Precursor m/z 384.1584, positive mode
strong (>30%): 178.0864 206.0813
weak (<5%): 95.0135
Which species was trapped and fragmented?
[M+H]+
Which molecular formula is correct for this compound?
C17H25N3O5S
Fragmentation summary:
206.0813 C11H12NO3+; 178.0864 C10H12NO2+
Which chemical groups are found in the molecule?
amide; sulfone; tertiary amine; piperidine; furan
Give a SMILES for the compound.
O=C(NCCN1CCS(=O)(=O)CC1)C1CCCCN1C(=O)c1ccco1
Instrument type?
Orbitrap ID-X
Collision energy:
30% (normalized)
